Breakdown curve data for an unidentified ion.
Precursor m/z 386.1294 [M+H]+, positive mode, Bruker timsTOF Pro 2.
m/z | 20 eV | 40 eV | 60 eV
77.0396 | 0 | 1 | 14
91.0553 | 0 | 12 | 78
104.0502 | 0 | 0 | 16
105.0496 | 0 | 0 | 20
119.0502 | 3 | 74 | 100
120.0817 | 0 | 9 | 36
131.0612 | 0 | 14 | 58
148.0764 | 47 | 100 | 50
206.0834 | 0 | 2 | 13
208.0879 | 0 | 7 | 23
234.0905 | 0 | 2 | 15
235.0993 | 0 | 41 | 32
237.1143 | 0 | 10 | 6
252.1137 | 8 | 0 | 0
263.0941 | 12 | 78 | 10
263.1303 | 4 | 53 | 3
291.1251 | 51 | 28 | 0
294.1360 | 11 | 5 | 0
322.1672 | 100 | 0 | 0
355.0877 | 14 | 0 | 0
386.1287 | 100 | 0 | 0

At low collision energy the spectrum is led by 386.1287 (C18H20N5O3S+); at high energy, 119.0502 (C8H7O+) takes over.
1. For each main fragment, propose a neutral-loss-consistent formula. 355.0877 C17H15N4O3S+; 148.0764 C9H10NO+; 120.0817 C8H10N+; 119.0502 C8H7O+; 104.0502 C7H6N+; 91.0553 C7H7+; 77.0396 C6H5+
2. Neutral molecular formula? C18H19N5O3S
3. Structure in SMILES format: C(C)n1c(-c2ccccn2)nnc1S(=O)(=O)Cc1cccc(C(=O)NC)c1
